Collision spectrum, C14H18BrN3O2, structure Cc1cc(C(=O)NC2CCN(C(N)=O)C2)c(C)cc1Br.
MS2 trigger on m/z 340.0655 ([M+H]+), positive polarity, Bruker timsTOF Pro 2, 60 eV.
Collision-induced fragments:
* 77.039 -> 14,
* 78.047 -> 30,
* 102.047 -> 2,
* 103.055 -> 40,
* 104.063 -> 100,
* 130.066 -> 4,
* 131.074 -> 5,
* 144.082 -> 2,
* 182.981 -> 94,
* 209.992 -> 6,
* 210.976 -> 38
Ion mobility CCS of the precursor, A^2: 174.4
